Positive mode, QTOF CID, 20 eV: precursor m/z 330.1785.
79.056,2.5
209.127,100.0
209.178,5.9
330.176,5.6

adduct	[M+Na]+
neutral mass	307.1896
formula	C16H25N3O3
fragments	209.127 C9H18N2NaO2+
name	2-{3-hydroxy-1-[(3-hydroxy-6-methylpyridin-2-yl)methyl]piperidin-3-yl}-N,N-dimethylacetamide
smiles	Cc1ccc(O)c(CN2CCCC(O)(CC(=O)N(C)C)C2)n1
